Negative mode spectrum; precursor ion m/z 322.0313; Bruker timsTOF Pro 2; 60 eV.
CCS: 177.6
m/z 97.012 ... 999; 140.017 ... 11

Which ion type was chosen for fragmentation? [M-H]-
Which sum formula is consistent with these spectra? C15H14ClNO3S
Identity: 3-(3-chlorophenyl)-3-[(4-methylthiophen-3-yl)formamido]propanoic acid
Assigned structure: Cc1cscc1C(=O)NC(CC(=O)O)c1cccc(Cl)c1
